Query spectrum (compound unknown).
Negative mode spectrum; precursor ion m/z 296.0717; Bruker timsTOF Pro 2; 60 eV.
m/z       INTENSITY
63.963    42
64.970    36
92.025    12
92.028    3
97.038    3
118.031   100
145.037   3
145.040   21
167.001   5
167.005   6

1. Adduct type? [M-H]-
2. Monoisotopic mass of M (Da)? 297.0783
3. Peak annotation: 167.005 C7H5NO2S-, 118.031 C7H4NO-, 64.970 HO2S-, 63.963 O2S-
4. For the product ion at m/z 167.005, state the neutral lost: C5H9N2O2
5. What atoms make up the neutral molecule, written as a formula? C12H15N3O4S
6. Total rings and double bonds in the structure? 7
7. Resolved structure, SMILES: COc1ccc(CNS(=O)(=O)c2c(N)noc2C)cc1
